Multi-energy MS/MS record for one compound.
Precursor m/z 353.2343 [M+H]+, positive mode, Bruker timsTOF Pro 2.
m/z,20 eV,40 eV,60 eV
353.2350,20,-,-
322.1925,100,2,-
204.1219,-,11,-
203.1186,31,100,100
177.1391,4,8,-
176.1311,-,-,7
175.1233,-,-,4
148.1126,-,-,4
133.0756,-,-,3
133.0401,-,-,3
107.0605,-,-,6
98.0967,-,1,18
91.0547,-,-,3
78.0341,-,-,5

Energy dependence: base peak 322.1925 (C20H24N3O+) at low CE -> 203.1186 (C12H15N2O+) at high CE.
FRAGMENTS: 322.1925 C20H24N3O+, 203.1186 C12H15N2O+, 98.0967 C6H12N+
FORMULA: C21H28N4O
SMILES: CNCc1ccc(CNC(=O)c2ccc(N3CCC(C)CC3)nc2)cc1
